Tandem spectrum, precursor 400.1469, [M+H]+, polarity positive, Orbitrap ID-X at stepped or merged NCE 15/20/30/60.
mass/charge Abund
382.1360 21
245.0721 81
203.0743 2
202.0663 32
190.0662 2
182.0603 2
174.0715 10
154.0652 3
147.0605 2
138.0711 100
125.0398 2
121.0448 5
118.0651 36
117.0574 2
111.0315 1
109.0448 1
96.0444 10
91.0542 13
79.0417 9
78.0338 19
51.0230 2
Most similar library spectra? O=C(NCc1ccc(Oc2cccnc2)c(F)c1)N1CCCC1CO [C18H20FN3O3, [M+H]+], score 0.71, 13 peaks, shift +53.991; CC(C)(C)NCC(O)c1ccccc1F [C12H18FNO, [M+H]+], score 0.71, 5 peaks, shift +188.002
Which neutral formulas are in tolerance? C13H21ClF3N7O2 (-0.3 ppm), C21H19F2N3O3 (+0.4 ppm), C14H24F6NO3P (-0.4 ppm), C15H24ClF6NO2 (-0.9 ppm), C18H23ClF5NO (+2.0 ppm); 67 CHNOPSFCl formulas within 5 ppm
What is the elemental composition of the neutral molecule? C21H19F2N3O3
Which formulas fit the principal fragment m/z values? 382.1360 C21H18F2N3O2+; 245.0721 C13H10FN2O2+; 202.0663 C12H9FNO+; 174.0715 C11H9FN+; 138.0711 C8H9FN+; 118.0651 C8H8N+; 91.0542 C7H7+; 78.0338 C5H4N+
Which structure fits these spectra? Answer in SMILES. O=C(NCc1ccc(Oc2cccnc2)c(F)c1)NCC(O)c1ccc(F)cc1
